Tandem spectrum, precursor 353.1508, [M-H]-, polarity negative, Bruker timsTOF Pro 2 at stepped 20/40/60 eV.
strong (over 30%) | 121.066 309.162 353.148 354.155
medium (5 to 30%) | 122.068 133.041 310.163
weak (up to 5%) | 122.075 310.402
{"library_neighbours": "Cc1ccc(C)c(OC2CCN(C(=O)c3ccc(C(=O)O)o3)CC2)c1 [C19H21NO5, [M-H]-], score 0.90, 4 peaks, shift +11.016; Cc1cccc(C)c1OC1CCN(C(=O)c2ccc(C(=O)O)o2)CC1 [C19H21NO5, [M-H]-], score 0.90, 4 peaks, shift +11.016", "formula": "C20H22N2O4", "fragments": "309.162 C19H21N2O2-; 133.041 C7H5N2O-; 122.075 C8H10O-; 121.066 C8H9O-", "smiles": "c1c(OC2CCN(C(=O)c3ccc(C(=O)O)nc3)CC2)ccc(C)c1C"}
